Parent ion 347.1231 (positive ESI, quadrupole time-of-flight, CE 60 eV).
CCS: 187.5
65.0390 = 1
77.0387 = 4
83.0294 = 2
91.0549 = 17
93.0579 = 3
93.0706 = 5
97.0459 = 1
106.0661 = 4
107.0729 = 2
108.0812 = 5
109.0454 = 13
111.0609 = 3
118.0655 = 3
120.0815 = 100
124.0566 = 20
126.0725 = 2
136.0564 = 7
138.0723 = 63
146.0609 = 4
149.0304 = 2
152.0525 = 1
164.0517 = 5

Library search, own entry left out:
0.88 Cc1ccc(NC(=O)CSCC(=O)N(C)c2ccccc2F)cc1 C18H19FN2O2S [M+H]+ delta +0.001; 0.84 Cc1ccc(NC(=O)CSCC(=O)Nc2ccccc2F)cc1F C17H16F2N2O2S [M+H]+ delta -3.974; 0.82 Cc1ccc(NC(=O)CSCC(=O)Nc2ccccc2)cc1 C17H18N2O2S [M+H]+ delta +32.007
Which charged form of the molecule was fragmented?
[M+H]+
Neutral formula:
C18H19FN2O2S
Determine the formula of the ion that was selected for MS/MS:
C18H20FN2O2S+
Assign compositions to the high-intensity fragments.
138.0723 C8H9FN+, 124.0566 C7H7FN+, 109.0454 C7H6F+
Resolved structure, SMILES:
Cc1ccc(NC(=O)CSCC(=O)Nc2cc(F)ccc2C)cc1
